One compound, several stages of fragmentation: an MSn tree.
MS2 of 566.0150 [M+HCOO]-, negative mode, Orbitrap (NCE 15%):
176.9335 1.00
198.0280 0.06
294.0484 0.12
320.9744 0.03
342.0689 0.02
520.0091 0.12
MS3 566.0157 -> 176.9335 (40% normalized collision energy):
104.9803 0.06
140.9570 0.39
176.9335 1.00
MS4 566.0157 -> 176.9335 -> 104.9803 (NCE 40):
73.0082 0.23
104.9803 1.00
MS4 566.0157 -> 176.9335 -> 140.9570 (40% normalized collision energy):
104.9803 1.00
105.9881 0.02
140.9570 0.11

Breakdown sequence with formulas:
C21H17Cl2F3N3O6S- -(C15H14F3N3O6)-> C6H3Cl2S- -(Cl2H2)-> C6HS-
C21H17Cl2F3N3O6S- -(C15H14F3N3O6)-> C6H3Cl2S- -(ClH)-> C6H2ClS-
Formula: C20H16Cl2F3N3O4S
Class: Triazoles
Smiles: OCC1OC(Sc2ccc(Cl)c(Cl)c2)C(O)C(n2cc(-c3cc(F)c(F)c(F)c3)nn2)C1O
